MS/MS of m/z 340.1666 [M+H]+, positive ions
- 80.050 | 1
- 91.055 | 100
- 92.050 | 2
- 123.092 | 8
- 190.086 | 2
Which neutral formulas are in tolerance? C11H23ClFN7O2 (+2.2 ppm), C9H22FN9O2S (-2.3 ppm), C19H21N3O3 (+3.0 ppm), C14H22ClN7O (+5.6 ppm); 43 CHNOPSFCl formulas within 10 ppm
Elemental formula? C19H21N3O3
Diagnostic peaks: 91.055 = benzyl/tropylium
Canonical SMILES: CN(Cc1ccccn1)C(=O)C1COCC(=O)N1Cc1ccccc1
MS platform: Bruker timsTOF Pro 2
CE: 40 eV
Collision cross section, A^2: 176.4
